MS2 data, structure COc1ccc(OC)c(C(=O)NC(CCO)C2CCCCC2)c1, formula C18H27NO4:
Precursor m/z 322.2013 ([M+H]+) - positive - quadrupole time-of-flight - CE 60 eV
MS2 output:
122.0365:100 77.0386:96 165.0550:52 107.0130:48 150.0315:44 92.0258:40 107.0495:33 79.0179:22
Ion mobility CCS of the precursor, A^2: 178.8
